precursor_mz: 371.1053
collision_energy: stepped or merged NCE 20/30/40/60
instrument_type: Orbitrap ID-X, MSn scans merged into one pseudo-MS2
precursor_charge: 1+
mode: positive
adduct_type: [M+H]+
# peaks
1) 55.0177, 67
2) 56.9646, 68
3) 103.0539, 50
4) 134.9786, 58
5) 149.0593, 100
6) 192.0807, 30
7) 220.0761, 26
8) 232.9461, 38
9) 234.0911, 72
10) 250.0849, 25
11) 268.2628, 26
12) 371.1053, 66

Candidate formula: C19H18N2O4S
Proposed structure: CCC(=O)NS(=O)(=O)c1ccc(-c2c(-c3ccccc3)noc2C)cc1
Substance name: Parecoxib
